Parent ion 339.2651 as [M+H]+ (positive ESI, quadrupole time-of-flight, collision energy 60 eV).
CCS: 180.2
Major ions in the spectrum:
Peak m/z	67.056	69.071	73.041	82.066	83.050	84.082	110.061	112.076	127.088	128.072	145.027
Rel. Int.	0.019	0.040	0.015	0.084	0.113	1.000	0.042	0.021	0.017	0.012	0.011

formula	C19H34N2O3
smiles	CCC1CCCCC1NC(=O)N1CCC(OCC2CCOC2)CC1
